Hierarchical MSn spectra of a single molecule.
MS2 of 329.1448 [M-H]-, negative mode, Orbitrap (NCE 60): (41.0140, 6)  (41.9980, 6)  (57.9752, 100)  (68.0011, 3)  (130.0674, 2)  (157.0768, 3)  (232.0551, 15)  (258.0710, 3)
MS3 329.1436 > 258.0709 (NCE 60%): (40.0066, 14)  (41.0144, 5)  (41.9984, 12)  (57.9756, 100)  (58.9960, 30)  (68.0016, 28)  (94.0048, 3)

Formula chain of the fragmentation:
C17H21N4OS- -(C4H9N)-> C13H12N3OS-
FORMULA: C17H22N4OS
SMILES: Cc1ccccc1Cc1n[nH]c(SCCN2CCCC2)nc1=O
